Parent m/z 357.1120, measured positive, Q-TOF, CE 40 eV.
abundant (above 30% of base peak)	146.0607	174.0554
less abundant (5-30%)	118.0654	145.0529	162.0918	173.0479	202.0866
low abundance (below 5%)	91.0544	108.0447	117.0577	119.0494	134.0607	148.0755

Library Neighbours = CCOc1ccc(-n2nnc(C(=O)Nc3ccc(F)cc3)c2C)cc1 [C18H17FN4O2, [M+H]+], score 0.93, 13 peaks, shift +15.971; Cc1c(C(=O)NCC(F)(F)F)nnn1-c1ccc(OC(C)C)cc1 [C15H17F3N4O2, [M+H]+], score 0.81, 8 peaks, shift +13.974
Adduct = [M+H]+
Formula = C18H17ClN4O2
Precursor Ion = C18H18ClN4O2+
Fragments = 119.0494 C8H7O+
Rdbe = 12
Smiles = CCOc1ccc(-n2nnc(C(=O)Nc3ccccc3Cl)c2C)cc1
